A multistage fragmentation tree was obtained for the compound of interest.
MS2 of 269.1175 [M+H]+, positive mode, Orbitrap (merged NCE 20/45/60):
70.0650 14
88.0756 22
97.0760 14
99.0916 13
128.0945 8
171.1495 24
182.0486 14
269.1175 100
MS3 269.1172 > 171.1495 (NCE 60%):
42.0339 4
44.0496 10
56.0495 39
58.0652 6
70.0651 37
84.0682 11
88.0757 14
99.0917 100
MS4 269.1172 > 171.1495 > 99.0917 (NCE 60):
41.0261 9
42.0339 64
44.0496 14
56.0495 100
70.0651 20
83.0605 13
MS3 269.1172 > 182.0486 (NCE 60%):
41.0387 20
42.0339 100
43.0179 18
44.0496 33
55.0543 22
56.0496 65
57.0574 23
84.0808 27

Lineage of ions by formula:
C9H21N2O5S+ -(H2O4S)-> C9H19N2O+ -(C4H8O)-> C5H11N2+
C9H21N2O5S+ -(C4H9NO)-> C5H12NO4S+
Question: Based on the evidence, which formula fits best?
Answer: C9H20N2O5S
Question: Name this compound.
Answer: HEPPSO
Question: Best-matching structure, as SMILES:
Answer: S(=O)(=O)(O)CC(O)CN1CCN(CCO)CC1
